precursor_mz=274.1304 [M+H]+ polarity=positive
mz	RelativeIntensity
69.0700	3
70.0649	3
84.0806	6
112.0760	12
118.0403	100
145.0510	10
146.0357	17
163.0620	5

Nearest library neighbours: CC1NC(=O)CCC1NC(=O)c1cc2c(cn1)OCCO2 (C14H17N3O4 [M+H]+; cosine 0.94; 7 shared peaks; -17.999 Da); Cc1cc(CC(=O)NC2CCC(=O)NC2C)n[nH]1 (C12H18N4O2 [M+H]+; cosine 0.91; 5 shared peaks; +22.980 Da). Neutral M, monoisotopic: 273.1226. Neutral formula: C13H15N5O2. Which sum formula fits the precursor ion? C13H16N5O2+. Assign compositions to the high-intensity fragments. 146.0357 C7H4N3O+, 118.0403 C6H4N3+, 112.0760 C6H10NO+. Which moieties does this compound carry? amide, lactam, pyridine, imidazole. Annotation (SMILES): c1cc(C(=O)NC2CCC(=O)NC2C)nc2[nH]cnc12. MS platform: Bruker timsTOF Pro 2. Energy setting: 40 eV. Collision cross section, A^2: 168.7.
